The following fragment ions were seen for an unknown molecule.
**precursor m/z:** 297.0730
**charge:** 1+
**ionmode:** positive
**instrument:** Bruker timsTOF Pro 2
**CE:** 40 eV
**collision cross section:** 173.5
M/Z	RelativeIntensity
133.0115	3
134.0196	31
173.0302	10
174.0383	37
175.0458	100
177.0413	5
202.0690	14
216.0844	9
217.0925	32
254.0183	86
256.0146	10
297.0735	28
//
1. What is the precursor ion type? [M+H]+
2. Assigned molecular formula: C13H16N2O2S2
3. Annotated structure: CC(C)Cc1nc(-c2ccc(S(N)(=O)=O)cc2)cs1
